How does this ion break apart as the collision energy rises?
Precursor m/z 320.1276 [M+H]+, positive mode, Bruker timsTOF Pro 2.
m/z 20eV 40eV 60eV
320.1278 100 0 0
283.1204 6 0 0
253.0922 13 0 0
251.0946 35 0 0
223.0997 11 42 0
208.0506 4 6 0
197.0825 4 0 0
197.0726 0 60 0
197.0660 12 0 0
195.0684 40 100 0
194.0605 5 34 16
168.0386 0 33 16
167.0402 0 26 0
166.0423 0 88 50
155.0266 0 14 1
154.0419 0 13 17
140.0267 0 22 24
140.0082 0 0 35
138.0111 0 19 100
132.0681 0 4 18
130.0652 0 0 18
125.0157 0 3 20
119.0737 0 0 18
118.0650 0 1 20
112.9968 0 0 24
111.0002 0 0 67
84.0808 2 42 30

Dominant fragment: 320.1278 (C15H19ClN5O+) at low energy, 138.0111 (C7H5ClN+) at high energy.
1. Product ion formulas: 251.0946 C13H16ClN2O+, 167.0402 C8H8ClN2+, 154.0419 C8H9ClN+, 140.0267 C7H7ClN+, 138.0111 C7H5ClN+, 132.0681 C8H8N2+, 130.0652 C9H8N+, 125.0157 C7H6Cl+
2. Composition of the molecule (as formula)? C15H18ClN5O
3. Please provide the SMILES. CC(C(=O)N1CCN(c2cccc(Cl)c2)CC1)n1cncn1
